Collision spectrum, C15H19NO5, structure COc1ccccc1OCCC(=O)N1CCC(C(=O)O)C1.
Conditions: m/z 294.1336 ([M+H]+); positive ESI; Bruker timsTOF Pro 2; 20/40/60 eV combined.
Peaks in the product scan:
# S, 30-100%
170.0816 [C8H12NO3+] 294.1343 [C15H20NO5+] 116.0714 [C5H10NO2+]
# M, 5-30%
98.0609 [C5H8NO+] 142.0507 [C6H8NO3+] 122.0371 [C7H6O2+] 70.0667 [C4H8N+] 179.0708 [C10H11O3+] 142.0869 [C7H12NO2+]
# W, 0-5%
124.0400 [C6H6NO2+] 114.0556 [C5H8NO2+] 96.0453 [C5H6NO+] 137.0604 [C8H9O2+] 121.0288 [C7H5O2+]
CCS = 167.4
